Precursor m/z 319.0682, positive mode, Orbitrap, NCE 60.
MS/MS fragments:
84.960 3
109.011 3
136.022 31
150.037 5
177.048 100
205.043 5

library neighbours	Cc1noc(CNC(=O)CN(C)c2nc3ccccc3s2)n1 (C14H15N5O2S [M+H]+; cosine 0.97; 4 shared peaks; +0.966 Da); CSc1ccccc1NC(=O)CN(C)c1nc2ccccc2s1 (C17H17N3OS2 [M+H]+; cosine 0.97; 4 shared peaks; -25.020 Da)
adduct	[M+H]+
neutral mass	318.0609
formula	C14H14N4OS2
smiles	C(=O)(CN(C)c1nc2ccccc2s1)Nc1nc(C)cs1
